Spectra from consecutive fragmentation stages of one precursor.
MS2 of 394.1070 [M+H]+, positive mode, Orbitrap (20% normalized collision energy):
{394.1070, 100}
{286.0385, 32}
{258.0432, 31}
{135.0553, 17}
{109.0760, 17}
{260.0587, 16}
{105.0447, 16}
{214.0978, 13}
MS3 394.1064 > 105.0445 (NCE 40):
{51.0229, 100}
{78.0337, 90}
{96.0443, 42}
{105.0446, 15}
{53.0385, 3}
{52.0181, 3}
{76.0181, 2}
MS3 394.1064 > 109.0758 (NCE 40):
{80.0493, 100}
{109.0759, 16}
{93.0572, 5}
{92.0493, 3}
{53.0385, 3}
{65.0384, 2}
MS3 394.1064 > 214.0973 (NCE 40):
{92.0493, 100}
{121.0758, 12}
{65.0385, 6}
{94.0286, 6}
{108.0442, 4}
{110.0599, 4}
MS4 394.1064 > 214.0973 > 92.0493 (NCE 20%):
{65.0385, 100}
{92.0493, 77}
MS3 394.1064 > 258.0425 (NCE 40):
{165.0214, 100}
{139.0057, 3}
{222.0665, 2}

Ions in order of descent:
C20H17ClN5O2+ -(C14H12ClN3O2)-> C6H5N2+
C20H17ClN5O2+ -(C14H8ClN3O2)-> C6H9N2+
C20H17ClN5O2+ -(C8H5ClN2O)-> C12H12N3O+ -(C6H6N2O)-> C6H6N+
C20H17ClN5O2+ -(C7H8N2O)-> C13H9ClN3O+
Question: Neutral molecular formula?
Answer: C20H16ClN5O2
Question: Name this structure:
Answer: 1-{[5-(4-CHLOROPHENYL)-1,2,4-OXADIAZOL-3-YL]METHYL}-N-[(PYRIDIN-3-YL)METHYL]-1H-PYRROLE-2-CARBOXAMIDE
Question: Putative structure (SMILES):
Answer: c1(C(=O)NCc2cccnc2)cccn1Cc1noc(-c2ccc(Cl)cc2)n1
